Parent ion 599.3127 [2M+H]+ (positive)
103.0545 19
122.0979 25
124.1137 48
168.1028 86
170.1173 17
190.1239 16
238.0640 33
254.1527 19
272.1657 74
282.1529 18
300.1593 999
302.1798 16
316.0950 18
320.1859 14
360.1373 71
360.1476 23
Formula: C18H21NO3
Precursor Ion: C36H43N2O6+
Smiles: O=C(O)C1CC2CCCCC2N1C(=O)C1Cc2ccccc21
Instrument: Bruker timsTOF Pro 2
Collision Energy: 20/40/60 eV combined
Ccs: 247.7
